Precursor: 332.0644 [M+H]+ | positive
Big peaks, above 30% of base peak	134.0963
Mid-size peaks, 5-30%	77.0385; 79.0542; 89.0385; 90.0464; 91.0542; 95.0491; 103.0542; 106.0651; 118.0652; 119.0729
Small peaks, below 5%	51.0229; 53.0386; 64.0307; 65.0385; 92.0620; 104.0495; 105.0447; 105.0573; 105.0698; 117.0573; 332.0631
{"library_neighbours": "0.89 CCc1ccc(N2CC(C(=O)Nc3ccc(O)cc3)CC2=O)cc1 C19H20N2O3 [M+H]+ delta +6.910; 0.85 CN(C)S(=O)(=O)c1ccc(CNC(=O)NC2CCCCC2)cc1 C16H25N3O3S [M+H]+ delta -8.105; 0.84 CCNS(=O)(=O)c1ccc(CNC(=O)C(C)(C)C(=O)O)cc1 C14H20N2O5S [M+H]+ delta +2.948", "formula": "C17H18BrNO", "class": "Organic oxygen compounds > Organooxygen compounds > Carbonyl compounds", "smiles": "CCc1ccc(NCCC(=O)c2ccc(Br)cc2)cc1", "instrument": "Orbitrap ID-X, MSn scans merged into one pseudo-MS2", "collision_energy": "merged NCE 15/20/40/60"}
